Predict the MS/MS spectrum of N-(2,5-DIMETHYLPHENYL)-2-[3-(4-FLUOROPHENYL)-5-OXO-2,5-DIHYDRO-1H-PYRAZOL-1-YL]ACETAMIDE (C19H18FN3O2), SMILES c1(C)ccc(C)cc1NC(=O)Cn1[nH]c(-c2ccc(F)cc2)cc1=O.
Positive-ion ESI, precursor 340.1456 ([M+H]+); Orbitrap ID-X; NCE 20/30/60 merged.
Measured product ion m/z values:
strong (>30%): 191.0613 219.0566
medium (5-30%): 121.0446 122.0399 122.0962 147.0238 163.0664 164.0504 340.1452
weak (<5%): 71.0237 123.0239 136.0555 149.0507 162.0348
